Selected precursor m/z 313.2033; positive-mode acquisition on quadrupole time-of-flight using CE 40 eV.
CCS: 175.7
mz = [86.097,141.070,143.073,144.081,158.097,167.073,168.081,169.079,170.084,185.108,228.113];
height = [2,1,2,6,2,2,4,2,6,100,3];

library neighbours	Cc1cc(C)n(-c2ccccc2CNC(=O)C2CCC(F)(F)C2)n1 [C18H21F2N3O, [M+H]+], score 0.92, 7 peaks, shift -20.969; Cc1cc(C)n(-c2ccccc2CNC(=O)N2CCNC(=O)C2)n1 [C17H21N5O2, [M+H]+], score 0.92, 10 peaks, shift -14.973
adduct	[M+H]+
candidate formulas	C8H25FN10S (-2.6 ppm), C18H24N4O (+3.2 ppm), C13H30FN2O3P (-5.7 ppm); 18 CHNOPSFCl formulas within 10 ppm
formula	C18H24N4O
fragments	185.108 C12H13N2+, 170.084 C11H10N2+, 168.081 C12H10N+
groups	urea, benzene ring, pyrazole
smiles	Cc1cc(C)n(-c2ccccc2CNC(=O)N(C)C2CCC2)n1
